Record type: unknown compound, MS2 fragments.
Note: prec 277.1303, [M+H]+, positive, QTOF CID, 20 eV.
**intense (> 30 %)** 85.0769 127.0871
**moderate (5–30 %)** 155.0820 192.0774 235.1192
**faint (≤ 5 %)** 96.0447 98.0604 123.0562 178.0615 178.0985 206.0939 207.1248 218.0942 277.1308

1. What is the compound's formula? C13H16N4O3
2. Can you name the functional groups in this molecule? amide; primary amine; pyrrolidine; furan
3. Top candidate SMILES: CC(=O)N1CCC(N)(c2nc(-c3ccc(C)o3)no2)C1
4. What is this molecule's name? 1-{3-amino-3-[3-(5-methylfuran-2-yl)-1,2,4-oxadiazol-5-yl]pyrrolidin-1-yl}ethan-1-one
